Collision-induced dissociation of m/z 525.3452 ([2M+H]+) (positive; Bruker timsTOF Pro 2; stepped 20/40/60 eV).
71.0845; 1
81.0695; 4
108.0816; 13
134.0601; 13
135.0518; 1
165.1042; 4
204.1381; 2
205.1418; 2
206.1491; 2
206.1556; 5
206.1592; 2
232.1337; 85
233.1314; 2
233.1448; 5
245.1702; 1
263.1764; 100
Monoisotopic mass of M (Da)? 262.1681
From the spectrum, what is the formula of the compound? C15H22N2O2
Assign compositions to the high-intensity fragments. 263.1764 C15H23N2O2+; 233.1448 C14H19NO2+; 232.1337 C14H18NO2+; 206.1556 C13H20NO+; 165.1042 C9H13N2O+; 134.0601 C8H8NO+; 108.0816 C7H10N+; 81.0695 C6H9+
double_bond_equivalents: 6
Molecular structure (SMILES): CNC(=O)c1cccc(NC(=O)CCC(C)C)c1C
What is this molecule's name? N,2-dimethyl-3-(4-methylpentanamido)benzamide
